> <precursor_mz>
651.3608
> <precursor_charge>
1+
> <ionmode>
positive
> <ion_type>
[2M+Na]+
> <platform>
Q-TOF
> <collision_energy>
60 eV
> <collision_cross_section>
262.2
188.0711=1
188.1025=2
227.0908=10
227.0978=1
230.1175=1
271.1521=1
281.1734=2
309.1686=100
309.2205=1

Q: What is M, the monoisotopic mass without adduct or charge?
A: 314.1855
Q: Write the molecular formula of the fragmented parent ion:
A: C32H44N12NaO2+
Q: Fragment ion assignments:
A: 309.1686 C16H22N4NaO+, 227.0908 C10H12N4NaO+
Q: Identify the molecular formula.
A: C16H22N6O
Q: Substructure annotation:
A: amide, alkyne
Q: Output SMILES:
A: C#CCCC1(CCC(=O)Nc2ncn(C3CCCCC3)n2)N=N1
